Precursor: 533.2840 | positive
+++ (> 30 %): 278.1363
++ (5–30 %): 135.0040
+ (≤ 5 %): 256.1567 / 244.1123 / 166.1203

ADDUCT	[2M+Na]+
FORMULA	C13H21NO4
PRECURSOR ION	C26H42N2NaO8+
FRAGMENTS	278.1363 C13H21NNaO4+
GROUPS	carboxylic acid, amide, methoxy
SMILES	COC1(C)CC(NC(=O)C2CC2C(=O)O)C1(C)C
INSTRUMENT	Bruker timsTOF Pro 2
COLLISION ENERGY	40 eV
CCS	223.3
